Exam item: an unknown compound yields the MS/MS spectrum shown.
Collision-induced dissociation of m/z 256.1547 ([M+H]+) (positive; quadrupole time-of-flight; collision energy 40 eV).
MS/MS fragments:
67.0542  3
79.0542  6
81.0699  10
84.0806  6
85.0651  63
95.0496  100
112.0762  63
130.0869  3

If [M+H]+ is correct, the neutral compound is 256.1547 - 1.0073 = 255.1474 Da.
Mass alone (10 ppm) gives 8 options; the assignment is C13H21NO4, error +1.4 ppm, RDBE 4.
What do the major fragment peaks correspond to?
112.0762 C6H10NO+, loss of C7H12O3
95.0496 C6H7O+, loss of C7H15NO3
85.0651 C5H9O+, loss of C8H13NO3
84.0806 C5H10N+, loss of C8H12O4
81.0699 C6H9+, loss of C7H13NO4
79.0542 C6H7+, loss of C7H15NO4
67.0542 C5H7+, loss of C8H15NO4
Portions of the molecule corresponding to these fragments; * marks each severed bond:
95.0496 *C(=O)C1CCCC1*
85.0651 *C1CCCCO1
84.0806 *NC1CCCC1*
67.0542 *C1CCCC1*
Verdict: O=C(CC1CCCCO1)NC1CCCC1C(=O)O (formula C13H21NO4).
